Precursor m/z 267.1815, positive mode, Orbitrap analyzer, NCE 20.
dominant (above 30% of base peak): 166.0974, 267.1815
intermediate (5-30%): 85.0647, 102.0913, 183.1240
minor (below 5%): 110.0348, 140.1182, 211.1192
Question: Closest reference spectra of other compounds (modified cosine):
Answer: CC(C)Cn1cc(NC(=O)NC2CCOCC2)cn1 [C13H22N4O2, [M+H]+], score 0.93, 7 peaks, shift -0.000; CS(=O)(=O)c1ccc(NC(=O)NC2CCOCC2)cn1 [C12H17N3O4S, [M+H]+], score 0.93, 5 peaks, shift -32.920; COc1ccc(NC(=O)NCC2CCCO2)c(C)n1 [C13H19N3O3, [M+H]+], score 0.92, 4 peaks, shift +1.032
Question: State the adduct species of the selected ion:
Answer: [M+H]+
Question: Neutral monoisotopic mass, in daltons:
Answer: 266.1743
Question: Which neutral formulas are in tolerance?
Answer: C13H22N4O2 (-0.2 ppm), C8H23ClN8 (+3.0 ppm), C10H23FN4O3 (-4.5 ppm), C12H26O6 (+4.8 ppm)
Question: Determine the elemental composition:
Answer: C13H22N4O2
Question: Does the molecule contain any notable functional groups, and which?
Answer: urea, pyrazole
Question: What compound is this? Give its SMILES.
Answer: CC(C)Cn1cc(NC(=O)NC2(C)CCOC2)cn1
